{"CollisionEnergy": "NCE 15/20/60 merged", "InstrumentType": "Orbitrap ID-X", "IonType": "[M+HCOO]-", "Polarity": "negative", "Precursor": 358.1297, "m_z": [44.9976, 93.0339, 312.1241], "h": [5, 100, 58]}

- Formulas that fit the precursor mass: C18H19NO4 (+0.3 ppm), C10H23N3O6S (+2.4 ppm), C12H25Cl2N3O2 (-2.8 ppm), C15H20FNO5 (-3.4 ppm); 18 CHNOPSFCl formulas within 5 ppm
- Suggest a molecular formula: C18H19NO4
- Assign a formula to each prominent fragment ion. 312.1241 C18H18NO4-; 93.0339 C6H5O-; 44.9976 CHO2-
- Structure, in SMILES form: CCOC(=O)c1cccc(NC(=O)CCOc2ccccc2)c1
